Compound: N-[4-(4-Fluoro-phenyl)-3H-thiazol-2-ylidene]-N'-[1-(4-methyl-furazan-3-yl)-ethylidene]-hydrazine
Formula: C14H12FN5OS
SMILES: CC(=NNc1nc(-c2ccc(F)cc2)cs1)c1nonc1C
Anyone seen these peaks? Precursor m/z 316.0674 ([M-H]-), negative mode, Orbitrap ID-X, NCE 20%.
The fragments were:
275.039 : 100; 316.065 : 33 = C14H11FN5OS-; 192.015 : 29 = C9H5FN2S-; 259.044 : 27; 41.998 : 9; 245.041 : 3
